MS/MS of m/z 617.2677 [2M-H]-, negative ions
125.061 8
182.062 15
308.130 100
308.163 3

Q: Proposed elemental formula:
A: C16H20FNO4
Q: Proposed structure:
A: COCc1cc(C(=O)NC2CCC(C(=O)O)CC2)ccc1F
Q: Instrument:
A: Bruker timsTOF Pro 2
Q: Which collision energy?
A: 40 eV
Q: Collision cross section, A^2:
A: 261.6
